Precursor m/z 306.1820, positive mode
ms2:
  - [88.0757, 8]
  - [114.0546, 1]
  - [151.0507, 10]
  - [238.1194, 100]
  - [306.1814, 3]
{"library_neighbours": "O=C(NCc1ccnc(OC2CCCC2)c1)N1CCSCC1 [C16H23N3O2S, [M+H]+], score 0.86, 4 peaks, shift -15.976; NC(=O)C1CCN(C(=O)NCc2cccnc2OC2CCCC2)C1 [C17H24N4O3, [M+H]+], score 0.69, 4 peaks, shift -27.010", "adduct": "[M+H]+", "candidate_formulas": "C9H23N9OS (+0.3 ppm), C16H23N3O3 (+2.6 ppm), C16H23F4N (-6.4 ppm), C16H26ClF2N (+8.3 ppm); 15 CHNOPSFCl formulas within 10 ppm", "formula": "C16H23N3O3", "smiles": "O=C(NCc1ccnc(OC2CCCC2)c1)N1CCOCC1", "instrument": "Bruker timsTOF Pro 2", "collision_energy": "20 eV", "ccs": "177.8"}
